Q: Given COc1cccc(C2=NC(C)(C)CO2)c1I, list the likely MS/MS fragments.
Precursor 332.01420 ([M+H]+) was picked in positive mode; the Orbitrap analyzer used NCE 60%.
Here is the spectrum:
# INTENSE (over 30%)
55.05398 [C4H7+] 78.04606 [C6H6+] 94.04096 133.05185 [C8H7NO+] 135.04367 150.05457 [C8H8NO2+] 151.06238 [C8H9NO2+] 220.94544 [C6H6IO+] 260.94014 [C8H6IO2+]
# MODERATE (5 to 30%)
106.04097 [C7H6O+] 259.95615 [C8H7INO+]
